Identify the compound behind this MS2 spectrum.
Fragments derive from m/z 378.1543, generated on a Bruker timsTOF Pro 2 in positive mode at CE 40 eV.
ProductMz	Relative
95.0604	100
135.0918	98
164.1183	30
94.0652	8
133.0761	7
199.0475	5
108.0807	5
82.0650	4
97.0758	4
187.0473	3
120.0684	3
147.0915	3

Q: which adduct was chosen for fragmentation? [M+H]+. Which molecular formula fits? C18H18F3N5O. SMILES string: c1(CN2CCCC2c2cnn(C)c2)nc(-c2cccc(C(F)(F)F)c2)no1.
